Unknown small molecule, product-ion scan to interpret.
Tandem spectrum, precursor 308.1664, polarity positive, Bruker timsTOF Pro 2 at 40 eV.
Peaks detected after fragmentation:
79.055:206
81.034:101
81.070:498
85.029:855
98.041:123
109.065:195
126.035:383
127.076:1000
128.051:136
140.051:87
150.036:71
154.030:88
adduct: [M+H]+
formula: C17H22FNO3
groups: amide, benzene ring, aryl fluoride
smiles: O=C(CCC1CCCO1)Nc1ccc(F)cc1OCC1CC1
